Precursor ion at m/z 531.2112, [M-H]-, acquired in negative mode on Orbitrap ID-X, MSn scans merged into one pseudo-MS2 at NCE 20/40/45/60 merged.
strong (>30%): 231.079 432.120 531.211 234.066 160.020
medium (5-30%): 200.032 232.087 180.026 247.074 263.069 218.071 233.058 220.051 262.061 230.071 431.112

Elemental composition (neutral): C29H27F3N6O
Resolved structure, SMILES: Cc1ccc(C(=O)Nc2ccc(CN3CCN(C)CC3)c(C(F)(F)F)c2)cc1C#Cc1cnc2cccnn12
Library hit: Ponatinib
